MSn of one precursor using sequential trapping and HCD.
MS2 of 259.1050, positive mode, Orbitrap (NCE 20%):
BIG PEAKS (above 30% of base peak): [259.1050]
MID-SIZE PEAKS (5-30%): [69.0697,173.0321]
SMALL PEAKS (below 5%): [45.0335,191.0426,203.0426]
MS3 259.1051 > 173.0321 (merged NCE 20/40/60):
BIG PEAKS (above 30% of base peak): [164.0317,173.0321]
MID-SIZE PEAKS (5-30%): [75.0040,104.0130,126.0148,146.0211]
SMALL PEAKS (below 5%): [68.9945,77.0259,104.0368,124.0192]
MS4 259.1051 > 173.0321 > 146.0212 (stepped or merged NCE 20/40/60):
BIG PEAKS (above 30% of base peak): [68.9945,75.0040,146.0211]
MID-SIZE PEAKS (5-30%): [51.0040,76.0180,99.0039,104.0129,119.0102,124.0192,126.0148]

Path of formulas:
C12H14F3N2O+ -(C5H10O)-> C7H4F3N2+ -(CHN)-> C6H3F3N+
ADDUCT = [M+H]+
FORMULA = C12H13F3N2O
SMILES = CC(C)C1COC(c2ccc(C(F)(F)F)cn2)=N1
